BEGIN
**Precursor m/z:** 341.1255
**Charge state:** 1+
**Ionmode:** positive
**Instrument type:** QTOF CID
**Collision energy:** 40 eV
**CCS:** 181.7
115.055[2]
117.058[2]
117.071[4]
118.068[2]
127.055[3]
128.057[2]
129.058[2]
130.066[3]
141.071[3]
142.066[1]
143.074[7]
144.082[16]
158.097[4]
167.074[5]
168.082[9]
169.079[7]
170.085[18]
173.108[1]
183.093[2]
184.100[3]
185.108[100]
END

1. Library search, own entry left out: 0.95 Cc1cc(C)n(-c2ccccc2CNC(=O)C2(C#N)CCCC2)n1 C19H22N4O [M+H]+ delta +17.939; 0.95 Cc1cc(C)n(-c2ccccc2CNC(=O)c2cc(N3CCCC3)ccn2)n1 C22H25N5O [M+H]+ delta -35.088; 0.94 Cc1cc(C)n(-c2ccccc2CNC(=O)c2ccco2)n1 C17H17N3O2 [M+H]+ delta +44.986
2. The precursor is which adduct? [M+H]+
3. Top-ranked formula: C17H16N4O4
4. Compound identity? N-{[2-(3,5-dimethyl-1H-pyrazol-1-yl)phenyl]methyl}-5-nitrofuran-2-carboxamide
5. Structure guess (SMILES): Cc1cc(C)n(-c2ccccc2CNC(=O)c2ccc([N+](=O)[O-])o2)n1
